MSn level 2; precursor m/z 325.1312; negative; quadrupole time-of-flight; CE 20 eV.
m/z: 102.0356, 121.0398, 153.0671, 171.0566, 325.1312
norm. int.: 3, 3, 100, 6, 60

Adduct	[M-H]-
Neutral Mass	326.1379
Candidate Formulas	C11H24Cl2N6O (-1.2 ppm), C17H18N4O3 (+1.8 ppm), C9H19F5N4O3 (+2.3 ppm), C12H24FN2O5P (-6.8 ppm), C7H19ClF4N8 (+8.4 ppm); 44 CHNOPSFCl formulas within 10 ppm
Formula	C17H18N4O3
Precursor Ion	C17H17N4O3-
Fragments	171.0566 C10H7N2O-; 153.0671 C7H9N2O2-; 121.0398 C6H5N2O-
Rdbe	11
Smiles	COCCn1nc(C(=O)NC(C)c2ccc(C#N)cc2)ccc1=O
